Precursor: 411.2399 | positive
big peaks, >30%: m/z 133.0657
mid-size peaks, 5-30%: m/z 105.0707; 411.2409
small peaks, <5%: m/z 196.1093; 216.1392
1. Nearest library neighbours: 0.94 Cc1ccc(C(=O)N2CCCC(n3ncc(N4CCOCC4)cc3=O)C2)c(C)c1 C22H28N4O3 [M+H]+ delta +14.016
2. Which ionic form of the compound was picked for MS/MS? [M+H]+
3. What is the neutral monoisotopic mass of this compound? 410.2318
4. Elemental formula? C23H30N4O3
5. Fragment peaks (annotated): 196.1093 C9H14N3O2+, 133.0657 C9H9O+, 105.0707 C8H9+
6. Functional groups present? amide, alcohol, benzene ring, piperidine
7. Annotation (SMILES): Cc1cccc(C(=O)N2CCCC(n3ncc(N4CCC(O)CC4)cc3=O)C2)c1C
8. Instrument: Bruker timsTOF Pro 2
9. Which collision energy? 40 eV
10. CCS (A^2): 205.9
